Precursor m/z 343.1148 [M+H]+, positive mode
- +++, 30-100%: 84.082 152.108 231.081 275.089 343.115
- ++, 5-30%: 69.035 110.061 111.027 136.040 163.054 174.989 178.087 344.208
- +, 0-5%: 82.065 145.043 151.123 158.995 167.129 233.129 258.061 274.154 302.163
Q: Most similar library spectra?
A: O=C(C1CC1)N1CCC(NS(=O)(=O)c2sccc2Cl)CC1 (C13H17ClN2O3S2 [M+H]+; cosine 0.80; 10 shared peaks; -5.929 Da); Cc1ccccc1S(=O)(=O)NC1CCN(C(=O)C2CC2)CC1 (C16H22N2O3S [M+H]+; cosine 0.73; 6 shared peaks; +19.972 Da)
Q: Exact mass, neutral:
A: 342.1072
Q: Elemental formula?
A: C15H22N2O3S2
Q: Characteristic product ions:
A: 84.082 = tetrahydropyridinium (piperidine type)
Q: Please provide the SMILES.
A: C1CN(C(=O)C2CC2)CCC1NS(=O)(=O)c1sc(C)cc1C
Q: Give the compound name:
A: N-(1-cyclopropanecarbonylpiperidin-4-yl)-3,5-dimethylthiophene-2-sulfonamide
Q: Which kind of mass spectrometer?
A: Bruker timsTOF Pro 2
Q: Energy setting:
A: 20 eV
Q: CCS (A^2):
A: 174.0
